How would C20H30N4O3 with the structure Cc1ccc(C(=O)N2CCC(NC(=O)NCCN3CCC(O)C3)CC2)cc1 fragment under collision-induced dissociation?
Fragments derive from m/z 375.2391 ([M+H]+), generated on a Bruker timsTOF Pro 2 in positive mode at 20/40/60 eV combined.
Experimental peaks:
STRONG:
375.2400 [C20H31N4O3+] 157.0981 [C7H13N2O2+] 119.0501 [C8H7O+]
MEDIUM:
288.1704 [C16H22N3O2+] 219.1496 [C13H19N2O+] 202.1236 [C13H16NO+] 139.0876 [C7H11N2O+] 131.1188 [C6H15N2O+] 114.0922 [C6H12NO+] 91.0549 [C7H7+]
WEAK:
129.0670 [C5H9N2O2+] 96.0814 [C6H10N+]
Collision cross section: 190.8
